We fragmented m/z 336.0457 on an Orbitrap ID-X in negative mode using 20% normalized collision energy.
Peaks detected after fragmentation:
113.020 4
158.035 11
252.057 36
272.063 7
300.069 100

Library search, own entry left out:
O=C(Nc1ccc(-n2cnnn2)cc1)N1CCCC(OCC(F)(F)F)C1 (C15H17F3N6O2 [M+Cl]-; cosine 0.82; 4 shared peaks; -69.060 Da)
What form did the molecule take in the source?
[M+Cl]-
Elemental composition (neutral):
C14H9F2N5O
Note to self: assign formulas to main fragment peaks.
300.069 C14H8F2N5O-; 113.020 C6H3F2-
List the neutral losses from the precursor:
ClH (hydrogen chloride) to 300.069
What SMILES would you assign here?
O=C(Nc1ccc(-n2cnnn2)cc1)c1ccc(F)cc1F
